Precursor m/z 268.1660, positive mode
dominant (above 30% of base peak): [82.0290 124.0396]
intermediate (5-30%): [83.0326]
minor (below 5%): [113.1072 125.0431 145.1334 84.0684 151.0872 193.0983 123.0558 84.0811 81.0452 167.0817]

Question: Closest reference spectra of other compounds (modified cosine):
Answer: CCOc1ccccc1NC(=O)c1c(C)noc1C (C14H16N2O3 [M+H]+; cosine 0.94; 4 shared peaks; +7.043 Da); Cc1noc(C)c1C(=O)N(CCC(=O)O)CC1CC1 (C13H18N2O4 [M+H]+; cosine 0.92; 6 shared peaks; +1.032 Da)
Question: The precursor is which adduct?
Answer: [M+H]+
Question: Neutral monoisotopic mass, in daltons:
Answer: 267.1583
Question: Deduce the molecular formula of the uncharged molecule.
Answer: C13H21N3O3
Question: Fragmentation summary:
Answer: 124.0396 C6H6NO2+; 113.1072 C6H13N2+; 82.0290 C4H4NO+
Question: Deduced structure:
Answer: Cc1noc(C)c1C(=O)N1CCN(CCOC)CC1
Question: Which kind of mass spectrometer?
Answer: Bruker timsTOF Pro 2
Question: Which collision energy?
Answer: 40 eV
Question: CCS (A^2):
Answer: 166.2
